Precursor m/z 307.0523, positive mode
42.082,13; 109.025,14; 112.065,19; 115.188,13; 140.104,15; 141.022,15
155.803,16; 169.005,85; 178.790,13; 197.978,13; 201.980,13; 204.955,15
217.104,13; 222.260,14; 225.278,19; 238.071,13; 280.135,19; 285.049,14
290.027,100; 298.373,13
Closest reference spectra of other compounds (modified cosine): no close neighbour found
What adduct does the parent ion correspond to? [M+H]+
Formula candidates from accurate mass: C11H15ClN2O4S (+3.0 ppm), C8H14Cl2F2N4O2 (-3.8 ppm), C13H11F4O2P (+5.7 ppm); 83 CHNOPSFCl formulas within 10 ppm
What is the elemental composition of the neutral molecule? C11H15ClN2O4S
MS2 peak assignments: 197.978 C8H5ClNOS+, 169.005 C8H6ClO2+
Determine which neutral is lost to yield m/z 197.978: C3H11NO3
What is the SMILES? C(CCN)NS(=O)(=O)c1ccc(C(=O)OC)c(Cl)c1
MS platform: Bruker timsTOF Pro 2
Which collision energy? stepped 20/40/60 eV
Collision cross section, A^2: 196.4
